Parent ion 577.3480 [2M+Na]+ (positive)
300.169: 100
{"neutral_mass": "277.1790", "formula": "C15H23N3O2", "fragments": "300.169 C15H23N3NaO2+", "instrument": "Bruker timsTOF Pro 2", "collision_energy": "40 eV", "ccs": "239.2"}
